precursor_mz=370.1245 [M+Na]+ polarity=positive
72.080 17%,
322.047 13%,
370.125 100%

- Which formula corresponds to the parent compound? C19H22FNO2S
- What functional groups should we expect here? amide; methoxy; benzene ring; thiophene; aryl fluoride
- Top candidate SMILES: COC(CNC(=O)C1(c2cccs2)CCCC1)c1cccc(F)c1
- Which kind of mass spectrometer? Orbitrap ID-X
- Which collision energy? NCE 30%
